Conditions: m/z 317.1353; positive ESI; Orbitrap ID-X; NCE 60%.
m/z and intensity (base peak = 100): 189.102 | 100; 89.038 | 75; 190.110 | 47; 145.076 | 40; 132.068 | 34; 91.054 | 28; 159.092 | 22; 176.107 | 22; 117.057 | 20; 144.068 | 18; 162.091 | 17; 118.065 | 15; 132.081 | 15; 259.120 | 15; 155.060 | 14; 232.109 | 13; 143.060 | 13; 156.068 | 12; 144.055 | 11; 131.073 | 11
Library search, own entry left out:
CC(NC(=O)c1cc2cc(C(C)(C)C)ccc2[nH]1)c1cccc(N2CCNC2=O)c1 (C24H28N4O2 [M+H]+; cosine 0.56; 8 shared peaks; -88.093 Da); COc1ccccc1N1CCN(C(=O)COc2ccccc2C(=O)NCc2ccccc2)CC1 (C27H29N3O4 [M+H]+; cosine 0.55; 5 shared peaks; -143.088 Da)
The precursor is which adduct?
[M+H]+
Mass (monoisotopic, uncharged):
316.1284
Candidate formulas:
C14H16N6O3 (-1.2 ppm), C13H24Cl2F2N2 (-1.4 ppm), C12H25ClO7 (-2.7 ppm), C9H16F4N6O2 (+3.0 ppm), C9H25ClN6S2 (+3.0 ppm); 25 CHNOPSFCl formulas within 5 ppm
Which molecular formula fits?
C14H16N6O3
Which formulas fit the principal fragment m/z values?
190.110 C11H14N2O+; 189.102 C11H13N2O+; 89.038 C7H5+
The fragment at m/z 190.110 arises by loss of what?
C3H3N4O2
Does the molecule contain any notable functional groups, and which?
amide, aniline nitrogen, benzene ring, morpholine
Record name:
4-amino-N'-[4-(4-morpholinyl)benzylidene]-1,2,5-oxadiazole-3-carbohydrazide
Structure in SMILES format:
Nc1nonc1C(=O)NN=Cc1ccc(N2CCOCC2)cc1
